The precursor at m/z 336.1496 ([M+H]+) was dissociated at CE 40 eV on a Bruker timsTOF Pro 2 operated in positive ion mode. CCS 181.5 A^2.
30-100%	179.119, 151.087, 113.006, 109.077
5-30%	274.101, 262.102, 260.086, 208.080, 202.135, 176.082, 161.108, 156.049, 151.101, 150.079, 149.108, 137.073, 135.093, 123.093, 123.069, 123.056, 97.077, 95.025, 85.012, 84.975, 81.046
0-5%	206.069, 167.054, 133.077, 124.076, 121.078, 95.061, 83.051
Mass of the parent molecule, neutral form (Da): 335.1416
What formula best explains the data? C15H21N5O2S
Calculated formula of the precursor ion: C15H22N5O2S+
Which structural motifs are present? amide, pyrazole
Any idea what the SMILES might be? CCc1nnsc1C(=O)NC1CCCOC1c1cnn(CC)c1
What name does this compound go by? 4-ethyl-N-[(2R,3S)-2-(1-ethyl-1H-pyrazol-4-yl)oxan-3-yl]-1,2,3-thiadiazole-5-carboxamide
